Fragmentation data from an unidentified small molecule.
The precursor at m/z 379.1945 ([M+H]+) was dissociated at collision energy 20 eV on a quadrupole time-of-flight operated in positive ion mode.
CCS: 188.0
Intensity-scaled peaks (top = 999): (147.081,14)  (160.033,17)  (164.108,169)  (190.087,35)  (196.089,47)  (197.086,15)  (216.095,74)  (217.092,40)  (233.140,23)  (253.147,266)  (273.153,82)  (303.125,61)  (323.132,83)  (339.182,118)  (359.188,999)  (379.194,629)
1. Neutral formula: C19H24F2N4O2
2. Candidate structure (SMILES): CC(C)Cn1ncc(NC(=O)N2Cc3ccccc3OC(C)C2)c1C(F)F
